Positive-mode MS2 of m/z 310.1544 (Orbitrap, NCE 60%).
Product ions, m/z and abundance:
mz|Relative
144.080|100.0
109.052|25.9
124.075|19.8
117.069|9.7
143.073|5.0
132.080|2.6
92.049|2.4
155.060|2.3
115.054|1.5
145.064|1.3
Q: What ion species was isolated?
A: [M+H]+
Q: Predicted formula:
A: C18H19N3O2
Q: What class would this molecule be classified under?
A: Benzenoids > Benzene and substituted derivatives
Q: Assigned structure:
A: COc1ccccc1NC(=O)NCCc1c[nH]c2ccccc12
